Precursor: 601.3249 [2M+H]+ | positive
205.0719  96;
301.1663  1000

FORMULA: C16H20N4O2
FRAGMENTS: 301.1663 C16H21N4O2+; 205.0719 C9H9N4O2+
SMILES: O=C(OCC1CCCCC1)c1cn(Cc2cccnc2)nn1
INSTRUMENT: Bruker timsTOF Pro 2
COLLISION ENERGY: 20 eV
CCS: 259.9
